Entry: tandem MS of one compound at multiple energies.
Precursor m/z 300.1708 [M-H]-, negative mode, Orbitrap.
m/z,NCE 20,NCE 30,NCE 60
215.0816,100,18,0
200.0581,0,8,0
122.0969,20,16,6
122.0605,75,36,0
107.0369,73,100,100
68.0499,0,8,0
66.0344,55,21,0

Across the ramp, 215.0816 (C12H11N2O2-) is the base peak at the low end and 107.0369 (C6H5NO-) at the high end.
1. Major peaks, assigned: 215.0816 C12H11N2O2-, 122.0969 C8H12N-, 122.0605 C7H8NO-, 107.0369 C6H5NO-, 66.0344 C4H4N-
2. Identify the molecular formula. C17H23N3O2
3. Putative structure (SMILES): c1cc(NC(=O)NCC#CCN2CCCCC2)ccc1OC
